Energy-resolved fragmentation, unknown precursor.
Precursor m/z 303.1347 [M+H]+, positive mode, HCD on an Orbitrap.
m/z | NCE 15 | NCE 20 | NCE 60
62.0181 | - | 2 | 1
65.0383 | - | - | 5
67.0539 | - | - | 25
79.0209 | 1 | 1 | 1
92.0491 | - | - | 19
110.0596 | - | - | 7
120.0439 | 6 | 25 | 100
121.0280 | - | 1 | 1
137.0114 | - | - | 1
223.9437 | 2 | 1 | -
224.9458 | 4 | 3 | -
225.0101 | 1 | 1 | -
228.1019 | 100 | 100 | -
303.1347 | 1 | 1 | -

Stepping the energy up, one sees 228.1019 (C14H14NO2+) lose its lead to 120.0439 (C7H6NO+).
{"fragments": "228.1019 C14H14NO2+; 120.0439 C7H6NO+; 92.0491 C6H6N+; 67.0539 C5H7+", "formula": "C16H18N2O4", "smiles": "O=C(O)CNC(=O)c1ccc(NC(=O)CC2C=CCC2)cc1"}
